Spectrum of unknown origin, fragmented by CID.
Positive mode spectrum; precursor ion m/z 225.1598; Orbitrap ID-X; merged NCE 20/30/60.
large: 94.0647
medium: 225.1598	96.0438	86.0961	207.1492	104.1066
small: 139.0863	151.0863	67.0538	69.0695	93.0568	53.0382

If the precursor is [M+H]+, then M = 225.1598 - 1.0073 = 224.1525 Da.
3 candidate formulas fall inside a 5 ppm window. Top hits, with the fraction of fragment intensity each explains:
C12H20N2O2 +0.2 ppm, 100%
C7H21ClN6 +4.0 ppm, 7%
C9H21FN2O3 -4.9 ppm, 13%
Fragment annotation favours C12H20N2O2, with a +0.2 ppm error and RDBE of 4.
With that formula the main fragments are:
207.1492 C12H19N2O+, loss of water (H2O)
151.0863 C8H11N2O+, loss of C4H10O
139.0863 C7H11N2O+, loss of C5H10O
104.1066 C5H14NO+, loss of C7H7NO
96.0438 C5H6NO+, loss of C7H15NO
94.0647 C6H8N+, loss of C6H13NO2
86.0961 C5H12N+, loss of C7H9NO2
67.0538 C5H7+, loss of C7H14N2O2
Here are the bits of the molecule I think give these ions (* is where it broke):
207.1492 *CC(NC(=O)C(C)n1cccc1)C(C)C
151.0863 *C(*)NC(=O)C(C)n1cccc1
139.0863 *NC(=O)C(C)n1cccc1
104.1066 *NC(CO)C(C)C
What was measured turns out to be CC(C)C(CO)NC(=O)C(C)n1cccc1, i.e. C12H20N2O2.
